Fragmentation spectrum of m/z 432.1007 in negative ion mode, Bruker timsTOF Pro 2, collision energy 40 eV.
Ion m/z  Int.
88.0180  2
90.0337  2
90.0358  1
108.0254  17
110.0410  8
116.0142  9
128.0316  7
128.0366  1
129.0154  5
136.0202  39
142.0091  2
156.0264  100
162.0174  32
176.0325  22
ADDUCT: [M-H]-
FORMULA: C21H18F3N3O2S
SMILES: O=C(Cn1cccc(C(F)(F)F)c1=O)NC1CCCc2nc(-c3ccccc3)sc21
